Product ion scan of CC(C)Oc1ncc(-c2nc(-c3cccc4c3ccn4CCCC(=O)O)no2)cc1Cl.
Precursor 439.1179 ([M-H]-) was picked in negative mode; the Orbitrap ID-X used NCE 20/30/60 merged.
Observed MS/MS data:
439.116 24
353.079 100
311.033 19
284.139 4
274.049 10
268.027 6
238.039 5
195.992 5
182.036 6
156.057 44
155.049 77
152.986 5
